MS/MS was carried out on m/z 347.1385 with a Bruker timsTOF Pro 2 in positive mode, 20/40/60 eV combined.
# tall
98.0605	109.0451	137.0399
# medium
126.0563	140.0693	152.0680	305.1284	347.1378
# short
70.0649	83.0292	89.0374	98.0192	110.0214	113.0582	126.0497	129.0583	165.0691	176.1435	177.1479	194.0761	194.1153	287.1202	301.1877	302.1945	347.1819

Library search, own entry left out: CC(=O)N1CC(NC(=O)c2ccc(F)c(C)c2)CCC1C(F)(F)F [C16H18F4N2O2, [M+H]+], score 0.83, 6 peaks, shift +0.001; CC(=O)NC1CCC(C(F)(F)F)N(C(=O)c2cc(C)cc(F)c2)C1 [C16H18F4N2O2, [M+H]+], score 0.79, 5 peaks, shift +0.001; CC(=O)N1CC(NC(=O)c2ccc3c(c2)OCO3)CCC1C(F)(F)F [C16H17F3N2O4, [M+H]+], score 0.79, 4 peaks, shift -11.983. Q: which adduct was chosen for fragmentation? [M+H]+. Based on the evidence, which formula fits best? C16H18F4N2O2. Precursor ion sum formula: C16H19F4N2O2+. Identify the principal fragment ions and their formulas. 137.0399 C8H6FO+, 109.0451 C7H6F+, 98.0605 C5H8NO+. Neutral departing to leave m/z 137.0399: C8H13F3N2O. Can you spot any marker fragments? 109.0451 = fluorobenzyl. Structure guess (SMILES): C1CC(C(F)(F)F)N(C(C)=O)CC1NC(=O)c1cc(F)ccc1C.
